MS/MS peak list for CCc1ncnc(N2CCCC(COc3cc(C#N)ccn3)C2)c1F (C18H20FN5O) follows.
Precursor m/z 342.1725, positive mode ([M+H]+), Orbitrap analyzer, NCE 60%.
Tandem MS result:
m/z	RelativeIntensity	annotation
79.0539	7	C6H7+
81.0695	8	C6H9+
125.0506	2	C6H6FN2+
127.0663	4	C6H8FN2+
141.0818	2
142.0772	5	C6H9FN3+
153.0696	3
154.0772	27	C7H9FN3+
168.0929	100	C8H11FN3+
180.0930	4	C9H11FN3+
182.0958	3
183.0916	3	C12H11N2+
194.1087	6	C10H13FN3+
214.0556	3
222.1402	6	C12H17FN3+
